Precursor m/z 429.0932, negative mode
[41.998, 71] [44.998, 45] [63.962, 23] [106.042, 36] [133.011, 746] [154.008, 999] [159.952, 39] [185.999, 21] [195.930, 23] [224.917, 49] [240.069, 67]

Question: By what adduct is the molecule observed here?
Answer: [M-H]-
Question: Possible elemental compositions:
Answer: C20H25F2O2PS2 (+0.7 ppm), C15H22Cl2F6N2O (-2.0 ppm), C11H20F2N8O4S2 (-2.8 ppm), C21H22N2O4S2 (-3.8 ppm), C13H15F5N6O5 (-4.5 ppm); 145 CHNOPSFCl formulas within 5 ppm
Question: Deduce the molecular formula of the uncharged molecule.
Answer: C21H22N2O4S2
Question: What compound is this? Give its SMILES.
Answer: O=C(NCCc1ccc(S(=O)(=O)N2CCOCC2)cc1)c1cc2ccccc2s1
Question: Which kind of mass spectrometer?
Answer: Orbitrap ID-X
Question: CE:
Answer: NCE 60
